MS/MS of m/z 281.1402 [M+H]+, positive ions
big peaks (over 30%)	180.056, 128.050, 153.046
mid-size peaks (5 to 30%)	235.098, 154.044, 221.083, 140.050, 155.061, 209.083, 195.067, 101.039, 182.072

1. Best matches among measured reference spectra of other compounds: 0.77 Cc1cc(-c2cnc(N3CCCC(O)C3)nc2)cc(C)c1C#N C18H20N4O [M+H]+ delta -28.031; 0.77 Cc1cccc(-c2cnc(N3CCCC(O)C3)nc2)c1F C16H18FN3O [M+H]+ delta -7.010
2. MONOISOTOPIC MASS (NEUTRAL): 280.1324
3. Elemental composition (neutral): C16H16N4O
4. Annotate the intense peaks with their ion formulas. 235.098 C14H11N4+; 221.083 C13H9N4+; 180.056 C11H6N3+; 153.046 C10H5N2+; 140.050 C10H6N+
5. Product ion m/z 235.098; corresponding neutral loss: C2H6O
6. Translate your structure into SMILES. N#Cc1ccc(-c2cnc(N3CCCC(O)C3)nc2)cc1
7. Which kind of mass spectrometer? Bruker timsTOF Pro 2
8. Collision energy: 60 eV
9. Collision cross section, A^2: 171.9
